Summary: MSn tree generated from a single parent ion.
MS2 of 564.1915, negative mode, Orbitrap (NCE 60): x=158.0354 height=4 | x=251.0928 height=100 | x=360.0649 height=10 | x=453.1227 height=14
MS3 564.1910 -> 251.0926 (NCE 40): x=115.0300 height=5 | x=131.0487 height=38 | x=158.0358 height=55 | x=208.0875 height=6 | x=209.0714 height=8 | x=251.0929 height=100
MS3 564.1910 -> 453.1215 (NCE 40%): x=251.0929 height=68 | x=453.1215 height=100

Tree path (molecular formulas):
C31H27ClN7O2- -(C6H9NO)-> C25H18ClN6O-
1. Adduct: [M-H]-
2. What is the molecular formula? C31H28ClN7O2
3. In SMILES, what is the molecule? N(C)(C)CC=CC(=O)Nc1cccc(C(=O)Nc2cccc(Nc3ncc(Cl)c(-c4c[nH]c5ccccc45)n3)c2)c1
4. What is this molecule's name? THZ2
